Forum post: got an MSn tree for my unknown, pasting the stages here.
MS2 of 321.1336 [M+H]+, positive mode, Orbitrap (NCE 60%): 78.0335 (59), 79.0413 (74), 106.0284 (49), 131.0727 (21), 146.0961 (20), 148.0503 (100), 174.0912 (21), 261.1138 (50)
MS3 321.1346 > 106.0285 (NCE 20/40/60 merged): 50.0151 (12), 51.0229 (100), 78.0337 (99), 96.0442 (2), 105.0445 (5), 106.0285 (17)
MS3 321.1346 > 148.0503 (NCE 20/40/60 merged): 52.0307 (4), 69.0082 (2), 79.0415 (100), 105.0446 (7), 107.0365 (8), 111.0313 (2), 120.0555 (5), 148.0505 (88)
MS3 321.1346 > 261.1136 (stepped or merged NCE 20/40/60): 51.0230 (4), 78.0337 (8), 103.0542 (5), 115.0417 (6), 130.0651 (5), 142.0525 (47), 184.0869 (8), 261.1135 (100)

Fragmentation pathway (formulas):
C18H17N4O2+ -(C11H11NO)-> C7H6N3O+
C18H17N4O2+ -(C2H4O2)-> C16H13N4+
formula: C18H16N4O2
smiles: Cc1cccc(N2CC(c3noc(-c4ccncc4)n3)CC2=O)c1
